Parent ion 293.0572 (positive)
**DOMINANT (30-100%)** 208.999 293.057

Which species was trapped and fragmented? [M+Na]+. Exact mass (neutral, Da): 270.0674. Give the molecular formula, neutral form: C11H14N2O4S. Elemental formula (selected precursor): C11H14N2NaO4S+. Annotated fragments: 208.999 C6H6N2NaO3S+. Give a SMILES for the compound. COC1CC(OC(=O)c2csc(NC(C)=O)n2)C1. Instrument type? Bruker timsTOF Pro 2. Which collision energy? stepped 20/40/60 eV. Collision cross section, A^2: 158.6.
